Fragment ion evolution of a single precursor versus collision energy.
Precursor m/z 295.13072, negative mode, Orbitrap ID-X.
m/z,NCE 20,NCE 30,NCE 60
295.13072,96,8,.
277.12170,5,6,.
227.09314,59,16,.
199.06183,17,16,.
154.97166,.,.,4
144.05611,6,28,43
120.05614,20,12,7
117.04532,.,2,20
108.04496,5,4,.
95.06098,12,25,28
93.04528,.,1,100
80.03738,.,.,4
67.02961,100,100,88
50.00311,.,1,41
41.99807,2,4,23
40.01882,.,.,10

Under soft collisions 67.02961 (C3H3N2-) leads; under hard collisions 93.04528 (C5H5N2-) leads.
Question: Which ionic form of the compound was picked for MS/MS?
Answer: [M-H]-
Question: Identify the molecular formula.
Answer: C15H16N6O
Question: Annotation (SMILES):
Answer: CCc1cc(C(=O)NCc2cccnc2-n2ccnc2)n[nH]1
